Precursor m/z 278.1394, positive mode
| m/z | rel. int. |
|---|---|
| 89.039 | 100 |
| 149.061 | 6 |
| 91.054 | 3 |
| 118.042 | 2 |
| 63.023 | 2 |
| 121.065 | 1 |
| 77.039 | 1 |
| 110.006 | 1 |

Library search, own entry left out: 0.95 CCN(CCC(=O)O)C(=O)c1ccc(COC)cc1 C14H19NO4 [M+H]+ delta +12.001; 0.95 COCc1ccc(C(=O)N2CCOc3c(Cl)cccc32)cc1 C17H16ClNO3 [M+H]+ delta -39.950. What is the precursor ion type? [M+H]+. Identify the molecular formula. C15H19NO4. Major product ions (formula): 149.061 C9H9O2+, 89.039 C7H5+. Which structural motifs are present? carboxylic acid; amide; methoxy; benzene ring; piperidine. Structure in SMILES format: COCc1ccc(C(=O)N2CCCC(C(=O)O)C2)cc1. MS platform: Bruker timsTOF Pro 2. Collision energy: 60 eV. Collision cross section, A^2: 165.3.
